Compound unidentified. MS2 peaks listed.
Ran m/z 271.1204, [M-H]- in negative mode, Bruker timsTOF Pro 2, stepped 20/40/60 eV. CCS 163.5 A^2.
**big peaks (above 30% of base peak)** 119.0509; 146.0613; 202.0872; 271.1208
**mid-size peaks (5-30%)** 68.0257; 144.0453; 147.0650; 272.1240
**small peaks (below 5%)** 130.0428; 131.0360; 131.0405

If [M-H]- is correct, the neutral compound is 271.1204 + 1.0073 = 272.1277 Da.
Of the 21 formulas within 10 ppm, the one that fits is C14H16N4O2 (+1.3 ppm, RDBE 9).
With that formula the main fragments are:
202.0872 C12H12NO2-, loss of C2H3N3
146.0613 C9H8NO-, loss of C5H7N3O
144.0453 C9H6NO-, loss of C5H9N3O
119.0509 C8H7O-, loss of C6H8N4O
68.0257 C2H2N3-, loss of C12H13NO2
Substructures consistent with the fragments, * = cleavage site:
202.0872 *CCC(=O)N1CCc2ccc(O)cc2C1
146.0613 *N1CCc2ccc(O)cc2C1
68.0257 *n1ccnn1
Final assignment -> 1-(7-hydroxy-1,2,3,4-tetrahydroisoquinolin-2-yl)-3-(1H-1,2,3-triazol-1-yl)propan-1-one, C14H16N4O2, C(Cn1ccnn1)C(=O)N1CCc2ccc(O)cc2C1
